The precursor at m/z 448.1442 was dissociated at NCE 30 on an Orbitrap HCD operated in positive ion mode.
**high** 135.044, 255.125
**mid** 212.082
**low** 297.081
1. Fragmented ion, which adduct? [M+H]+
2. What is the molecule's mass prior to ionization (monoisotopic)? 447.1365
3. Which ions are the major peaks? 297.081 C15H13N4OS+, 255.125 C14H15N4O+, 212.082 C12H10N3O+, 135.044 C8H7O2+
4. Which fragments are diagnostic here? 135.044 = methylenedioxybenzyl or methoxybenzoyl
5. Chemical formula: C23H21N5O3S
6. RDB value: 16
7. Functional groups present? benzene ring; piperazine; furan; pyrimidine
8. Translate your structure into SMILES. S=C(NCc1ccc2c(c1)OCO2)N1CCN(c2ncnc3c2oc2ccccc23)CC1
9. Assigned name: Amuvatinib
